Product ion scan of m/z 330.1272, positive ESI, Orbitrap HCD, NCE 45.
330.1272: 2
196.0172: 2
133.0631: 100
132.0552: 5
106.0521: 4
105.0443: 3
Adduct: [M+H]+
Candidate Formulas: C17H19N3O2S (+0.4 ppm), C15H13F2N7 (-0.4 ppm), C9H21ClFN7OS (-0.5 ppm), C10H22ClFN5O2P (+4.7 ppm); 25 CHNOPSFCl formulas within 5 ppm
Formula: C17H19N3O2S
Fragments: 133.0631 C7H7N3+; 132.0552 C7H6N3+
Groups: sulfonamide, benzene ring, pyridine, pyrazole
Smiles: Cc1c(C)cc(C)c(C)c1S(=O)(=O)Nc1ccn2nccc2c1
